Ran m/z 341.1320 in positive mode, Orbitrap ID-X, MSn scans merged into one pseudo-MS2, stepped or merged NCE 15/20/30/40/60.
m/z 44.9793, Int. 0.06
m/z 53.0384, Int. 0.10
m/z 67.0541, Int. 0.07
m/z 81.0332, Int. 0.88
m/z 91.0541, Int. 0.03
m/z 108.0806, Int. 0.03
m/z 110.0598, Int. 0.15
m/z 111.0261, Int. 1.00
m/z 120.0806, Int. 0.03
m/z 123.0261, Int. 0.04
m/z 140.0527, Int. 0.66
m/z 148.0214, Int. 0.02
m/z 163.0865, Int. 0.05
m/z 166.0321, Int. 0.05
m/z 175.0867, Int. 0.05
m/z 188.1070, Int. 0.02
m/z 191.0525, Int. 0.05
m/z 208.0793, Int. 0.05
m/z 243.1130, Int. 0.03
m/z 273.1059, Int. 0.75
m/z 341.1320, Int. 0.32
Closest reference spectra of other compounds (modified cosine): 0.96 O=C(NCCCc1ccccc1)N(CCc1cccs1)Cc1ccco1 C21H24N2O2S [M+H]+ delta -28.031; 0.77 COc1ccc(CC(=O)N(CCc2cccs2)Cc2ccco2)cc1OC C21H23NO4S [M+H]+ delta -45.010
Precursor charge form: [M+H]+
Empirical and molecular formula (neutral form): C19H20N2O2S
Assign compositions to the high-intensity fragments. 273.1059 C15H17N2OS+, 111.0261 C6H7S+, 81.0332 C5H5O+
Candidate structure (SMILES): Cc1ccccc1NC(=O)N(CCc1cccs1)Cc1ccco1
